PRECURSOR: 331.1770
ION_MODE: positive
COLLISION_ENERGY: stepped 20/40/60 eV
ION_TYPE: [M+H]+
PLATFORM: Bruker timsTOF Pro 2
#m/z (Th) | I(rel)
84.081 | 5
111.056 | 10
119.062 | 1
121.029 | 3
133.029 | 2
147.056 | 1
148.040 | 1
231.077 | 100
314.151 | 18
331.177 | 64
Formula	C17H22N4O3
Smiles	CCc1nc(COc2ccc(C(=O)NCC3CCCN3)cc2)no1
